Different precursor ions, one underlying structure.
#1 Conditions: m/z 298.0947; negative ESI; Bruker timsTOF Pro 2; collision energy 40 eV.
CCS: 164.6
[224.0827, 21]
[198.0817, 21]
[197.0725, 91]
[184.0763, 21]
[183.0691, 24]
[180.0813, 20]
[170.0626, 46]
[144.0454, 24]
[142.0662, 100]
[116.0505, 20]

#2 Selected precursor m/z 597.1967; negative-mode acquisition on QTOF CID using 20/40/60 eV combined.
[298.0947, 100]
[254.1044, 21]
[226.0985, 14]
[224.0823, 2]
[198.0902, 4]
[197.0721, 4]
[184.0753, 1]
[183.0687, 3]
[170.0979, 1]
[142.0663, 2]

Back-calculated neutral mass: 299.1020 from 298.0947 as [M-H]-, 299.1020 from 597.1967 as [2M-H]-.
formula: C14H13N5O3
fragments: from the [M-H]- precursor, 184.0763 C12H10NO-, 183.0691 C10H7N4-, 170.0626 C11H8NO-, 144.0454 C9H6NO-, 142.0662 C10H8N-
smiles: O=C(O)CCC12CCC(=O)N1c1ccccc1-c1nnnn12
